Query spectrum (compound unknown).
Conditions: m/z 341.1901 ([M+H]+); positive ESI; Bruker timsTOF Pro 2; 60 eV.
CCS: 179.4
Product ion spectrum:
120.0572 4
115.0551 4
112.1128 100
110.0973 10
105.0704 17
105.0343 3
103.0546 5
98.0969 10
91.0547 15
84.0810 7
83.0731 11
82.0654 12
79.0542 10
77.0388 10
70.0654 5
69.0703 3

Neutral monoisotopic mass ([M+H]+): 341.1901 - 1.0073 = 340.1828 Da
Only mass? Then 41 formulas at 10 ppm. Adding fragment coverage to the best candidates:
C17H26ClFN4 -0.5 ppm, 100%
C15H22F2N6O +1.5 ppm, 100%
C17H28N2O3S +2.2 ppm, 100%
C18H21FN6 +4.9 ppm, 100%
C14H24N6O4 -9.1 ppm, 100%
Coverage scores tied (C17H28N2O3S, C18H21FN6); formula set to C17H28N2O3S (+2.2 ppm, RDBE 5).
Interpretation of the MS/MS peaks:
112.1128 C7H14N+, loss of C10H15NO3S
110.0973 C7H12N+, loss of C10H17NO3S
105.0704 C8H9+, loss of C9H20N2O3S
98.0969 C6H12N+, loss of C11H17NO3S
91.0547 C7H7+, loss of C10H22N2O3S
83.0731 C5H9N+, loss of C12H20NO3S
82.0654 C5H8N+, loss of C12H21NO3S
79.0542 C6H7+, loss of C11H22N2O3S
77.0388 C6H5+, loss of C11H24N2O3S; phenyl
Parts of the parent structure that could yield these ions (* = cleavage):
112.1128 *CC1CCN(C)CC1
110.0973 *CC1CCN(C)CC1
105.0704 *c1ccc(*)c(C)c1C
98.0969 *C1CCN(C)CC1
Best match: COc1ccc(S(=O)(=O)N(C)CC2CCN(C)CC2)c(C)c1C [C17H28N2O3S]
Isomeric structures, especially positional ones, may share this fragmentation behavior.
